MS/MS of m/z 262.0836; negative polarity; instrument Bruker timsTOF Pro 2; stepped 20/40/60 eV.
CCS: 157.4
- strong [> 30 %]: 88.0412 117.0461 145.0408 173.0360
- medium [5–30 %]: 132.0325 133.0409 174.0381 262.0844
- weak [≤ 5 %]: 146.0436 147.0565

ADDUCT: [M-H]-
FORMULA: C12H13N3O4
SMILES: CC(NC(=O)Cn1c(=O)[nH]c2ccccc21)C(=O)O
